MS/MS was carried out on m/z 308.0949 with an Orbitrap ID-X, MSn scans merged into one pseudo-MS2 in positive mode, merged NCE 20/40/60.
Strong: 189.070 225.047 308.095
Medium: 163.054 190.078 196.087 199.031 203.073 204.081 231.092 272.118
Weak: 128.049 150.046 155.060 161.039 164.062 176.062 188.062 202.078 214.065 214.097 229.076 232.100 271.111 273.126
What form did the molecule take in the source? [M+H]+. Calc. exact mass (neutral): 307.0876. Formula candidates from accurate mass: C18H14ClN3 (0.0 ppm), C10H18ClN5O2S (+2.1 ppm), C9H18N5O3PS (+2.7 ppm), C16H18FNS2 (+3.8 ppm), C8H14F5N5S (-4.5 ppm); 24 CHNOPSFCl formulas within 5 ppm. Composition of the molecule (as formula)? C18H14ClN3. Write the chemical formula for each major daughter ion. 273.126 C18H15N3+, 272.118 C18H14N3+, 271.111 C18H13N3+, 225.047 C15H10Cl+, 196.087 C12H10N3+, 190.078 C15H10+, 189.070 C15H9+, 155.060 C10H7N2+. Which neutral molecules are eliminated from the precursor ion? Cl (a chlorine radical) to 273.126; ClH (hydrogen chloride) to 272.118. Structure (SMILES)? Cc1nnc2n1-c1ccccc1C(c1ccc(Cl)cc1)=CC2.
